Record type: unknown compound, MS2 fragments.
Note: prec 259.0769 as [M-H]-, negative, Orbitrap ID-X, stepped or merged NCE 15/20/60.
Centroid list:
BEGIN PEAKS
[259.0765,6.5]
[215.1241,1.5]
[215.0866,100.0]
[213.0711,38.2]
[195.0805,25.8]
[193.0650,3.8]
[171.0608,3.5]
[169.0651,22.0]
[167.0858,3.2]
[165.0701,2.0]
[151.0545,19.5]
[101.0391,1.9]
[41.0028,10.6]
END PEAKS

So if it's [M-H]-, the molecule itself is 259.0769 + 1.0073 = 260.0842 Da.
Even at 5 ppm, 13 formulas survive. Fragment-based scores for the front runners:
C7H17FN2O5S -0.2 ppm, 48%
C15H13FO3 -2.7 ppm, 99%
C6H15F2N4O3P -3.1 ppm, 99%
C7H15ClF2N4O2 -3.8 ppm, 87%
Fragment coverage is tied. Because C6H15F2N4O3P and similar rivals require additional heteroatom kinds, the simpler C15H13FO3 is chosen (-2.7 ppm; RDBE 9).
Given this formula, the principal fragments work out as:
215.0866 C14H12FO-, loss of carbon dioxide (CO2)
213.0711 C14H10FO-, loss of formic acid (or H2O + CO) (CH2O2)
195.0805 C14H11O-, loss of CHFO2
193.0650 C14H9O-, loss of CH3FO2
171.0608 C12H8F-, loss of C3H4O3
151.0545 C12H7-, loss of C3H5FO3
41.0028 C2HO-, loss of C13H11FO2
Fragment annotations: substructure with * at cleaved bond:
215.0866 *C(C)(O)c1ccc(-c2ccccc2)c(F)c1
213.0711 *C(C)(O)c1ccc(-c2ccccc2)c(F)c1
195.0805 *c1cc(C(*)(C)O)ccc1-c1ccccc1
193.0650 *c1cc(C(*)(C)O)ccc1-c1ccccc1
Candidate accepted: CC(O)(C(=O)O)c1ccc(-c2ccccc2)c(F)c1, C15H13FO3.
